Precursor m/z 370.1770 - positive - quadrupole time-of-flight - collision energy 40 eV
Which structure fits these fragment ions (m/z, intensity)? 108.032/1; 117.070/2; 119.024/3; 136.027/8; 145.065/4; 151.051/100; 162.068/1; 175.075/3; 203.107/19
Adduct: [M+H]+. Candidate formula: C20H23N3O4. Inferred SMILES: COc1ccc(NC(=O)N2CCCC2c2ccc3c(c2)OCCCO3)cn1.
